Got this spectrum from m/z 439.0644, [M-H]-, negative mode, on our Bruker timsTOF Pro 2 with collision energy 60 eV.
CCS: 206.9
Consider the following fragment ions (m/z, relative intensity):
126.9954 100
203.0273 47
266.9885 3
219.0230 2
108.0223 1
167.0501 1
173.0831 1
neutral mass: 440.0710
formula: C21H17ClN4O3S
groups: sulfonamide, benzene ring, pyridine, pyrazole, aryl chloride
smiles: Cc1c(-c2ccncc2)n[nH]c1NS(=O)(=O)c1ccc(Oc2cccc(Cl)c2)cc1
